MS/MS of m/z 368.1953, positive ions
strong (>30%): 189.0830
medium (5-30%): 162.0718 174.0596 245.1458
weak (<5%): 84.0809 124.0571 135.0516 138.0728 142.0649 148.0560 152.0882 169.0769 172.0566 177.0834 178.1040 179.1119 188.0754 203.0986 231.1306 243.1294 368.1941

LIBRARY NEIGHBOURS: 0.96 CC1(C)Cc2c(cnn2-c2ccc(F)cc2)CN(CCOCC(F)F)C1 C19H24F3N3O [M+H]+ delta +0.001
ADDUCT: [M+H]+
FORMULA: C19H24F3N3O
GROUPS: tertiary amine, benzene ring, pyrazole, aryl fluoride
SMILES: CC1(C)Cc2c(cnn2-c2ccccc2F)CN(CCOCC(F)F)C1
INSTRUMENT: Bruker timsTOF Pro 2
COLLISION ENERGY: 40 eV
CCS: 181.6
